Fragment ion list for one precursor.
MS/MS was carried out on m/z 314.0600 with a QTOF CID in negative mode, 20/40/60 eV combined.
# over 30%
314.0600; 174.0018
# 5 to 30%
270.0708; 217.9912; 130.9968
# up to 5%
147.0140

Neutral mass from [M-H]-: 314.0600 + 1.0073 = 315.0673 Da.
Accurate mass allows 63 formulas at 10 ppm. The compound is C15H13N3O3S (-1.5 ppm, 11 rings plus double bonds).
Fragment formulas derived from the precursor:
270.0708 C14H12N3OS-, loss of carbon dioxide (CO2)
217.9912 C10H4NO3S-, loss of C5H8N2
174.0018 C9H4NOS-, loss of C6H8N2O2
130.9968 C8H3S-, loss of C7H9N3O3
The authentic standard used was 5-(1,3-dimethyl-1H-pyrazole-5-amido)-1-benzothiophene-2-carboxylic acid, C15H13N3O3S, SMILES Cc1cc(C(=O)Nc2ccc3sc(C(=O)O)cc3c2)n(C)n1.
